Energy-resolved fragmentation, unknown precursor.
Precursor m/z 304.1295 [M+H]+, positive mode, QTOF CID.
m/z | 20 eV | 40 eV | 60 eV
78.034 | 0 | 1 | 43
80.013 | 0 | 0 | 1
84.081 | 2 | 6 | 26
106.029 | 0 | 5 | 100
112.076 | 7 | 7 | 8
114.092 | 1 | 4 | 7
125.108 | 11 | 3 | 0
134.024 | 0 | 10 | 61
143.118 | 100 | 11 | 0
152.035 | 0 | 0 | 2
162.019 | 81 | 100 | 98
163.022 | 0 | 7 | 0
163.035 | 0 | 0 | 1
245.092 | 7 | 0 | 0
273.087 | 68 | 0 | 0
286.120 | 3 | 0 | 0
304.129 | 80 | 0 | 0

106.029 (C6H4NO+) becomes the base peak at high energy, while 143.118 (C7H15N2O+) holds that role at low energy.
fragments	273.087 C14H13N2O4+; 162.019 C8H4NO3+; 143.118 C7H15N2O+; 134.024 C7H4NO2+; 125.108 C7H13N2+; 106.029 C6H4NO+; 84.081 C5H10N+; 78.034 C5H4N+
formula	C15H17N3O4
smiles	CNC(=O)C1CCCN(C(=O)c2ccc3oc(=O)[nH]c3c2)C1
